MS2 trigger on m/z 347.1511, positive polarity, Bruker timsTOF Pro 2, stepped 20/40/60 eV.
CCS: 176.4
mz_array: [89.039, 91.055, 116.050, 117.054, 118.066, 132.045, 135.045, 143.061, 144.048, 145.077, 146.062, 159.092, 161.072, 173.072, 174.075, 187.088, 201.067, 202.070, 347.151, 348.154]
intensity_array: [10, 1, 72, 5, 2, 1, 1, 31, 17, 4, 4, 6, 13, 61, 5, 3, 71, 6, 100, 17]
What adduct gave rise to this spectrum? [M+H]+. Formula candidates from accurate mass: C13H24F2O8 (-0.3 ppm), C14H23ClF4N2O (+0.9 ppm), C20H18N4O2 (+2.4 ppm), C16H24ClFN2O3 (-6.1 ppm), C12H25F3N4S2 (-10.0 ppm); 71 CHNOPSFCl formulas within 10 ppm. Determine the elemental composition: C20H18N4O2. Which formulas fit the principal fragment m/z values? 201.067 C11H9N2O2+, 173.072 C10H9N2O+, 116.050 C8H6N+. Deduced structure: Cc1cccc2c(=O)n(CC(=O)N(C)Cc3cccc(C#N)c3)cnc12. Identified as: N-[(3-cyanophenyl)methyl]-N-methyl-2-(8-methyl-4-oxo-3,4-dihydroquinazolin-3-yl)acetamide.
